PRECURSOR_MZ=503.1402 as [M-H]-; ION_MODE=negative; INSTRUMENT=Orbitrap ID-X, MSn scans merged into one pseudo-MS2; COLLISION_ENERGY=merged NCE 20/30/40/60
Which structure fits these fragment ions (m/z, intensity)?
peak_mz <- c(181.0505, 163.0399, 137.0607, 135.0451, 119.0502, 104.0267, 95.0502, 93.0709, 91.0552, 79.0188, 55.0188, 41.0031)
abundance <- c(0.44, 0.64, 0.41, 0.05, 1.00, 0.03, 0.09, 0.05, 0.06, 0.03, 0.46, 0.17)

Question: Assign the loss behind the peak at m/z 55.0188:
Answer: C18H24O13
Question: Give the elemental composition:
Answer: C21H28O14
Question: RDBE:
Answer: 8
Question: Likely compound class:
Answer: Organic oxygen compounds > Organooxygen compounds > Carbohydrates and carbohydrate conjugates
Question: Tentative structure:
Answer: Cc1c2cc(c(C(=O)O)c1C)OC1OC(C(O)C(O)C1O)C(O)C(O)C1OC(O2)C(O)C(O)C1O
